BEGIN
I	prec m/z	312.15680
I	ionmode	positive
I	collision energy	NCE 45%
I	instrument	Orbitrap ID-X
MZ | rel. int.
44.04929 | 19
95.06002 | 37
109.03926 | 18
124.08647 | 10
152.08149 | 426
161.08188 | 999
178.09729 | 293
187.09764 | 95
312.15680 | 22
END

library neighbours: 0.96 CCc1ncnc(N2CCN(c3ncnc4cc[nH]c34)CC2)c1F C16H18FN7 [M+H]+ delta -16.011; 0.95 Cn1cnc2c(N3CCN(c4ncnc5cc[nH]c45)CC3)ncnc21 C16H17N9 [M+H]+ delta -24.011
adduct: [M+H]+
neutral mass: 311.1495
candidate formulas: C15H17N7O (+0.2 ppm), C17H20F3NO (-0.6 ppm), C20H19F2N (+3.1 ppm); 16 CHNOPSFCl formulas within 5 ppm
formula: C15H17N7O
fragments: 187.09764 C10H11N4+; 178.09729 C9H12N3O+; 161.08188 C8H9N4+; 152.08149 C7H10N3O+
groups: methoxy; piperazine; pyrimidine
smiles: [nH]1ccc2c(N3CCN(c4nccc(OC)n4)CC3)ncnc12
